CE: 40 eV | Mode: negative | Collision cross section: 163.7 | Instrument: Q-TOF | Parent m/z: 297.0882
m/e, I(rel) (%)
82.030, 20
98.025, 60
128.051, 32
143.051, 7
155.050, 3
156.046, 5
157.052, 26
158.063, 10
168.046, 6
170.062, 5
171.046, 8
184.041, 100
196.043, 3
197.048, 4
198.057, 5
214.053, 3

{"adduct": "[M-H]-", "formula": "C16H14N2O4", "fragments": "184.041 C11H6NO2-; 128.051 C9H6N-; 98.025 C4H4NO2-", "smiles": "c1ccc2c(O)ccc(NC(=O)COc3cc(C)on3)c2c1"}
